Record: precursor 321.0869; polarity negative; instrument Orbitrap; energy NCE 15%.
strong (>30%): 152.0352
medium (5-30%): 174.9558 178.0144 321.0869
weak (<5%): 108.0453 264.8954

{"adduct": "[M-H]-", "formula": "C18H14N2O4", "smiles": "O=C(Nc1cc(O)cc(C(=O)O)c1)Nc1ccc2ccccc2c1", "name": "FzM1.8"}
